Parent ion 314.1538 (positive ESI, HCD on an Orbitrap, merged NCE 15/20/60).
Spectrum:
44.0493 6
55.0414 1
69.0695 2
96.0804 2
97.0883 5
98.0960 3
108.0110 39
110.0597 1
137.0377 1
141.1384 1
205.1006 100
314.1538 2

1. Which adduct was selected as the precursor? [M+H]+
2. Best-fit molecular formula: C14H23N3O3S
3. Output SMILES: C1CC(COc2ncccc2C)CCN1S(=O)(=O)N(C)C
